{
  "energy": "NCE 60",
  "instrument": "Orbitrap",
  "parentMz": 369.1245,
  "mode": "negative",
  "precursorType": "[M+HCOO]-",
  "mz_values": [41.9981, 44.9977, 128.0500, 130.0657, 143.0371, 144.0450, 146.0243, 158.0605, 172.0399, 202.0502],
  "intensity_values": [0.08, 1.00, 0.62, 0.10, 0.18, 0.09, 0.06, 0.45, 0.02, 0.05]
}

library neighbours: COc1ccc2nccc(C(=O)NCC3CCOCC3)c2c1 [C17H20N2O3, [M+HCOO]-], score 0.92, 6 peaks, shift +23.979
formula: C19H17FN2O2
rdbe: 12
smiles: COc1ccc2nccc(C(=O)NCCc3ccc(F)cc3)c2c1
